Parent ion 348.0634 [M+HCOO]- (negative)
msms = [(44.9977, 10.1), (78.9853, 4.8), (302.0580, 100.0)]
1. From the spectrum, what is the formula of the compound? C12H12F3N3OS
2. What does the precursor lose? CH2O2 (formic acid from the adduct) to 302.0580
3. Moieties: amide; thiophene; pyrazole; trifluoromethyl
4. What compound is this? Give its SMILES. Cc1cc(C(F)(F)F)nn1CC(=O)NCc1cccs1
5. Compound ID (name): 2-[5-methyl-3-(trifluoromethyl)-1H-pyrazol-1-yl]-N-(2-thienylmethyl)acetamide
6. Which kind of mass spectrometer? Orbitrap ID-X
7. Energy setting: NCE 15%
